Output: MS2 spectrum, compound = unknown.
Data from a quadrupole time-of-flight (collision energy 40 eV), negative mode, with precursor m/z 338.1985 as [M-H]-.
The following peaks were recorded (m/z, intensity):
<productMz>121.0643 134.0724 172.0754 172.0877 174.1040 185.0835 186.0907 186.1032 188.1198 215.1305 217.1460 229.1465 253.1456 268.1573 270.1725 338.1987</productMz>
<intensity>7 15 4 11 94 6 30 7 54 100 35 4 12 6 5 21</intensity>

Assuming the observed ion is [M-H]-, M is 338.1985 + 1.0073 = 339.2058 Da.
Neutral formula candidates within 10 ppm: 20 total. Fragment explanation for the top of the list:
C19H25N5O -0.4 ppm, 100%
C18H29NO5 +3.5 ppm, 91%
C16H26FN5O2 -3.8 ppm, 93%
C17H30N3O2P -5.3 ppm, 100%
C19H30FNOS +7.6 ppm, 98%
Rather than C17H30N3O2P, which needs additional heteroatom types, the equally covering C19H25N5O is selected (-0.4 ppm, RDBE 10).
Annotated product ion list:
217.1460 C12H17N4-, loss of C7H7NO
215.1305 C12H15N4-, loss of C7H9NO
188.1198 C11H14N3-, loss of C8H10N2O
186.0907 C12H12NO-, loss of C7H12N4
174.1040 C10H12N3-, loss of C9H12N2O
Substructure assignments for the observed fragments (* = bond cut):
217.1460 *N1CC(c2nc(C3CC3)n[nH]2)C(C2CC2)C1
215.1305 *N1CC(c2nc(C3CC3)n[nH]2)C(C2CC2)C1
174.1040 *C(c1nc(C2CC2)n[nH]1)C(*)C1CC1
The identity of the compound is c1nc(C2CC2)oc1CN1CC(c2nc(C3CC3)n[nH]2)C(C2CC2)C1, formula C19H25N5O.
The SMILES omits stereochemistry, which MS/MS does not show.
